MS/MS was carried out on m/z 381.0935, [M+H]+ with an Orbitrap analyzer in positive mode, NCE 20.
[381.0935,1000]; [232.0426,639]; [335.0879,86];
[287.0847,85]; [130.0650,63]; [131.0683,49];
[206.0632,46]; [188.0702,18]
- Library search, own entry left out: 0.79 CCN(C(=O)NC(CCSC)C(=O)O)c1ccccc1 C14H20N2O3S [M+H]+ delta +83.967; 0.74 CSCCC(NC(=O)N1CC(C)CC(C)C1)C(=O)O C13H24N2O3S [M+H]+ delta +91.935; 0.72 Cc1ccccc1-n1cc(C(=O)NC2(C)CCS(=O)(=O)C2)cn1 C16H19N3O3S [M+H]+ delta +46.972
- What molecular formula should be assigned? C17H20N2O4S2
- Annotated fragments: 335.0879 C16H19N2O2S2+, 287.0847 C15H15N2O2S+, 232.0426 C12H10NO2S+, 206.0632 C11H12NOS+
- Observed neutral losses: CH2O2 (formic acid (or H2O + CO)) to 335.0879
- Compound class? Organic acids and derivatives > Carboxylic acids and derivatives > Amino acids, peptides, and analogues
- SMILES: COc1cccc(-c2nc(C)c(C(=O)NC(CCSC)C(=O)O)s2)c1
